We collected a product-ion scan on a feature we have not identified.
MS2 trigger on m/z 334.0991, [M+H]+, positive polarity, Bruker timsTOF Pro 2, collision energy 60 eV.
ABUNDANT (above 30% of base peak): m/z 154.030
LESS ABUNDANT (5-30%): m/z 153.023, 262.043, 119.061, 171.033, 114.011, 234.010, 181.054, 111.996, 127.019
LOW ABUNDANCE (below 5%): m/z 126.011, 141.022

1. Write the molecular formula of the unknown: C13H20ClN3O3S
2. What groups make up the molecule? aniline nitrogen, sulfonamide, pyridine, aryl chloride
3. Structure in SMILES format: CCNc1ncc(S(=O)(=O)N(C)CC2CCOC2)cc1Cl
4. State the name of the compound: 5-chloro-6-(ethylamino)-N-methyl-N-[(oxolan-3-yl)methyl]pyridine-3-sulfonamide
